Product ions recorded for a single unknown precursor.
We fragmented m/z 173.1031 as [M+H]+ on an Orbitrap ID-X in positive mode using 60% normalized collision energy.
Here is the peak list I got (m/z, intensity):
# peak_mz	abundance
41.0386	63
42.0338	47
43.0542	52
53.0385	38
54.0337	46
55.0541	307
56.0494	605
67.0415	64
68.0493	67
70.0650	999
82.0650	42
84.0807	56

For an [M+H]+ ion, the uncharged species has mass 173.1031 - 1.0073 = 172.0958 Da.
C6H12N4O2 (-1.2 ppm, RDBE 3) is the single formula within the 5 ppm limit.
With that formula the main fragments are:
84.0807 C5H10N+, loss of CH3N3O2
70.0650 C4H8N+, loss of C2H5N3O2
68.0493 C4H6N+, loss of C2H7N3O2
67.0415 C4H5N+, loss of C2H8N3O2
56.0494 C3H6N+, loss of C3H7N3O2
55.0541 C4H7+, loss of C2H6N4O2
43.0542 C3H7+, loss of C3H6N4O2
42.0338 C2H4N+, loss of C4H9N3O2
41.0386 C3H5+, loss of C3H8N4O2
Bond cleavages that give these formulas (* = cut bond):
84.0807 *CCCCC(*)N
70.0650 *CCCC(*)N
68.0493 *CCCC(*)N
56.0494 *CCC(*)N
These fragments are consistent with azidonorleucine, C6H12N4O2 ([N-]=[N+]=NCCCCC(N)C(=O)O).
